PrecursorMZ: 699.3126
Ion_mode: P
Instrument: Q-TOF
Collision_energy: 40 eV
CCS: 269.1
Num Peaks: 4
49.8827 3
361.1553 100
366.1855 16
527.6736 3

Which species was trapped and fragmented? [2M+Na]+. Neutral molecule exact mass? 338.1630. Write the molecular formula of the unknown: C20H22N2O3.
